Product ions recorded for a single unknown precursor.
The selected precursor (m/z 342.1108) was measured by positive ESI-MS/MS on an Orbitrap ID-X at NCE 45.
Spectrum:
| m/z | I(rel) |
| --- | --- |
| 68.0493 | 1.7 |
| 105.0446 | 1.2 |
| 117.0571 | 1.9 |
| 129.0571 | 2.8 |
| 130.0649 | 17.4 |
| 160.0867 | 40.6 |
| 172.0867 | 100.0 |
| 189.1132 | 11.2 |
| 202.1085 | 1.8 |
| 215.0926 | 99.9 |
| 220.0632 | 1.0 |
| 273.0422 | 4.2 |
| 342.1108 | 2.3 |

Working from [M+H]+: M = 342.1108 - 1.0073 = 341.1035 Da.
Accurate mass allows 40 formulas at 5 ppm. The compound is C17H16ClN5O (-2.4 ppm, 12 rings plus double bonds).
Assigned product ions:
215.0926 C11H11N4O+, loss of C6H6ClN
189.1132 C10H13N4+, loss of C7H4ClNO
172.0867 C10H10N3+, loss of C7H7ClN2O
160.0867 C9H10N3+, loss of C8H7ClN2O
Give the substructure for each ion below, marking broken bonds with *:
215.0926 *C(=O)NCc1cc(-c2ccccn2)nn1C
189.1132 *NCc1cc(-c2ccccn2)nn1C
172.0867 *Cc1cc(-c2ccccn2)nn1C
160.0867 *c1cc(-c2ccccn2)nn1C
Pretty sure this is Cn1nc(-c2ccccn2)cc1CNC(=O)Nc1ccccc1Cl - formula checks out as C17H16ClN5O.
